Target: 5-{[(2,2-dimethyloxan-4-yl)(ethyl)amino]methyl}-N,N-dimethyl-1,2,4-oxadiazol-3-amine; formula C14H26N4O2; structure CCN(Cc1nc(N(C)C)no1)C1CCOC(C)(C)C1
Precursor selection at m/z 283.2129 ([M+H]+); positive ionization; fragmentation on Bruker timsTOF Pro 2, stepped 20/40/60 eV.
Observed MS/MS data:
83.086 3
85.066 8
86.098 4
113.097 6
114.092 65
170.155 100
209.141 3
283.213 7
